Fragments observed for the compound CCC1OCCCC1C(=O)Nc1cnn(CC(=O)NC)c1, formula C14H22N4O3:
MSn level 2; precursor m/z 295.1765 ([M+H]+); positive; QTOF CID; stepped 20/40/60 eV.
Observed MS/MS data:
S 30-100%:
155.093, 295.177, 113.097
M 5-30%:
277.167, 96.057, 95.086, 122.035, 141.092, 181.073, 218.130
